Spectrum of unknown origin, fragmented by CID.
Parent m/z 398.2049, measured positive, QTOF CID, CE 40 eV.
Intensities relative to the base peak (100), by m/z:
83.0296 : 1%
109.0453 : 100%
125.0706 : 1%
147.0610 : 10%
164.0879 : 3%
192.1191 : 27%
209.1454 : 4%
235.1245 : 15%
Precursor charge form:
[M+H]+
Mass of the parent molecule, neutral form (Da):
397.1966
What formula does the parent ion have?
C23H26F2N3O+
Write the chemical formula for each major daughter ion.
235.1245 C13H16FN2O+; 209.1454 C12H18FN2+; 147.0610 C10H8F+; 109.0453 C7H6F+
Which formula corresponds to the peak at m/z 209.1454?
C12H18FN2+
What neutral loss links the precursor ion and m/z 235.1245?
C10H10FN
Key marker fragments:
109.0453 = fluorobenzyl
Identify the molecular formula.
C23H25F2N3O
RDBE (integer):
12
Which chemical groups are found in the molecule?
tertiary amine, urea, benzene ring, piperidine, aryl fluoride
Proposed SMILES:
O=C(NC1CCN(Cc2ccc(F)cc2)CC1)NC1C2Cc3cc(F)ccc3C21
